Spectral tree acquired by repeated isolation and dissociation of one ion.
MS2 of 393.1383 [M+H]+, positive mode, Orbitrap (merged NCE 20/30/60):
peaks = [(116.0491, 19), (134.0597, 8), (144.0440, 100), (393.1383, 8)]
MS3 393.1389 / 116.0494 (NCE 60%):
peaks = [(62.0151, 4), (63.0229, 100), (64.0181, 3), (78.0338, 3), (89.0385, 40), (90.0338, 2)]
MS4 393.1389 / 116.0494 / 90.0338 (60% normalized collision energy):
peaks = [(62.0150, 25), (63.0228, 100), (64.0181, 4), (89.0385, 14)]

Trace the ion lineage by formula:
C21H21N4O2S+, minus C13H15N3O2S gives C8H6N+, minus C2H2 gives C6H4N+
Formula:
C21H20N4O2S
Resolved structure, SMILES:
O=C(c1cc2ccccn2c1)N1CCCC(Cc2nc(-c3ccsc3)no2)C1
